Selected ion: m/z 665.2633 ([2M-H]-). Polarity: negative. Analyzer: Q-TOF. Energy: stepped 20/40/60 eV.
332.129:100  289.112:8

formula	C16H20ClN5O
precursor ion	C32H39Cl2N10O2-
fragments	332.129 C16H19ClN5O-
smiles	O=C(CCc1nn[nH]n1)NCC1(c2cccc(Cl)c2)CCCC1
